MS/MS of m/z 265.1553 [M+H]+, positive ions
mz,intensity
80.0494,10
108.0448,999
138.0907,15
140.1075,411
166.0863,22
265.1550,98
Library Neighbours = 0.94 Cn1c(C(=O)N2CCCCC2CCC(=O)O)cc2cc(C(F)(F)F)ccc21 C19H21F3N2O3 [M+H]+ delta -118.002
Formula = C14H20N2O3
Precursor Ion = C14H21N2O3+
Fragments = 140.1075 C8H14NO+; 108.0448 C6H6NO+
Smiles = n1(C)cccc1C(=O)N1CCCCC1CCC(=O)O
Instrument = Bruker timsTOF Pro 2
Collision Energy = 20 eV
Ccs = 156.8
